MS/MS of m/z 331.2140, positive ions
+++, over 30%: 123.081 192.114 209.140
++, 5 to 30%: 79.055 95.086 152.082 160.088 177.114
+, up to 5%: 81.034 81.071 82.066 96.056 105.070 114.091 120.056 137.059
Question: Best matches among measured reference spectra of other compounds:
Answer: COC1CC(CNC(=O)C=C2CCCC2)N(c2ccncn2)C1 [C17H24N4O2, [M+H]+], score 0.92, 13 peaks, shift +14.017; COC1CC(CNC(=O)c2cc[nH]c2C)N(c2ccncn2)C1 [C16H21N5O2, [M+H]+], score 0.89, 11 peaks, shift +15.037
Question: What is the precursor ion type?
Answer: [M+H]+
Question: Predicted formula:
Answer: C18H26N4O2
Question: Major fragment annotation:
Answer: 209.140 C10H17N4O+; 192.114 C10H14N3O+; 160.088 C9H10N3+; 123.081 C8H11O+; 95.086 C7H11+
Question: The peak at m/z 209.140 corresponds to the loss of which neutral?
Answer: C8H10O
Question: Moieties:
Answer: amide, methoxy, pyrrolidine, pyrimidine
Question: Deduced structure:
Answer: O(C)C1CC(CNC(=O)C=C2CCCCC2)N(c2ccncn2)C1
Question: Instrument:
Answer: Bruker timsTOF Pro 2
Question: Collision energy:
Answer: 40 eV
